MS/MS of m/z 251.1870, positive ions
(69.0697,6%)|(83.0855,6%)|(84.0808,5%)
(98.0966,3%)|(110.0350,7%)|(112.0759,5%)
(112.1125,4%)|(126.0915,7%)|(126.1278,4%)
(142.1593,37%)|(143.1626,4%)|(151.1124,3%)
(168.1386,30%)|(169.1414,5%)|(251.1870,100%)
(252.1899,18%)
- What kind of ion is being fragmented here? [M+H]+
- Predicted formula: C13H22N4O
- Best-matching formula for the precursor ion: C13H23N4O+
- What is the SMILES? C(=O)(Nc1cn[nH]c1)N1CCCC(C(C)C)CC1
- Which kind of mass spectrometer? Bruker timsTOF Pro 2
- CE: stepped 20/40/60 eV
- Collision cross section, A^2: 163.5
